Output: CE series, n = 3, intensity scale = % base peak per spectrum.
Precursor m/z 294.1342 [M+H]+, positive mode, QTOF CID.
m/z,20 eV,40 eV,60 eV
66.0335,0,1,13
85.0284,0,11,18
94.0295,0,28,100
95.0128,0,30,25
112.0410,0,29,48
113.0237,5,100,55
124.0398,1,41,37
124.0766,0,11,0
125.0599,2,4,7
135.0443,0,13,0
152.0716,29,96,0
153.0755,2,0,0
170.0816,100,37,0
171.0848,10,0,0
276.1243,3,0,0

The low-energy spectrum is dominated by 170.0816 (C8H12NO3+), the high-energy spectrum by 94.0295 (C5H4NO+).
Annotate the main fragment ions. 170.0816 C8H12NO3+; 152.0716 C8H10NO2+; 135.0443 C8H7O2+; 124.0766 C7H10NO+; 124.0398 C6H6NO2+; 113.0237 C5H5O3+; 95.0128 C5H3O2+; 94.0295 C5H4NO+. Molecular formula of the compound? C15H19NO5. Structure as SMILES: C(C)(CNC(=O)C1CC1C(=O)O)Oc1cccc(OC)c1.
